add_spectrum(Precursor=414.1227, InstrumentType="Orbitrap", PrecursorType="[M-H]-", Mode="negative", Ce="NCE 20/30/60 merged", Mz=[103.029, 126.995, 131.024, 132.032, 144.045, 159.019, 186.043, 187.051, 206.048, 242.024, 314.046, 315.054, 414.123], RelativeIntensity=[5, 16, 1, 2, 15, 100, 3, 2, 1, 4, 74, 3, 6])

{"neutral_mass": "415.1299", "precursor_ion": "C21H21ClN3O4-", "fragments": "144.045 C9H6NO-, 126.995 C6H4ClO-, 103.029 C6H3N2-", "formula": "C21H22ClN3O4", "rdbe": "12", "groups": "amide, tertiary amine, benzene ring, morpholine, aryl chloride", "smiles": "CC(Oc1ccccc1Cl)C(=O)Nc1ccc2onc(CN3CCOCC3)c2c1"}
